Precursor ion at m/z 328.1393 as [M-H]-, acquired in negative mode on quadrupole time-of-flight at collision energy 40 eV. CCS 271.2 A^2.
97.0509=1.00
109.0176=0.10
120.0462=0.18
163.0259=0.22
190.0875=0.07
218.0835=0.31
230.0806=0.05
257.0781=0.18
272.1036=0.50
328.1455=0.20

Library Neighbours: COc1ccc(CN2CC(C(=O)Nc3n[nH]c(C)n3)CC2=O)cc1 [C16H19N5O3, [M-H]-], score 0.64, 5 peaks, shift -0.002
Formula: C16H19N5O3
Fragments: 230.0806 C13H12NO3-, 218.0835 C12H12NO3-, 190.0875 C11H12NO2-, 163.0259 C6H3N4O2-, 120.0462 C7H6NO-, 97.0509 C3H5N4-
Groups: amide, lactam, methoxy, benzene ring
Name: 1-[(4-methoxyphenyl)methyl]-N-(4-methyl-4H-1,2,4-triazol-3-yl)-5-oxopyrrolidine-3-carboxamide
Smiles: C1C(C(=O)Nc2nncn2C)CC(=O)N1Cc1ccc(OC)cc1
